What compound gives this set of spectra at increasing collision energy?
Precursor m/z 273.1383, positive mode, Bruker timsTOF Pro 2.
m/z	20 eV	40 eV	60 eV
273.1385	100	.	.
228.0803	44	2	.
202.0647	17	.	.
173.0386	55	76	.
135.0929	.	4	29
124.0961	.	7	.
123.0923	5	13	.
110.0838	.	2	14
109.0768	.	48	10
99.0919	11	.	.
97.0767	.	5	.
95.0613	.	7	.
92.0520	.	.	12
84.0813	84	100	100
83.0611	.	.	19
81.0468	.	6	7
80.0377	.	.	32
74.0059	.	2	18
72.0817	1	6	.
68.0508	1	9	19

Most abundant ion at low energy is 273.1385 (C11H21N4O2S+); at high energy it is 84.0813 (C5H10N+).
adduct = [M+H]+
fragments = 228.0803 C9H14N3O2S+, 202.0647 C7H12N3O2S+, 173.0386 C6H9N2O2S+, 110.0838 C6H10N2+, 109.0768 C6H9N2+, 99.0919 C5H11N2+, 84.0813 C5H10N+, 83.0611 C4H7N2+
formula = C11H20N4O2S
smiles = CCn1cc(S(=O)(=O)N2CC(N(C)C)C2)nc1C
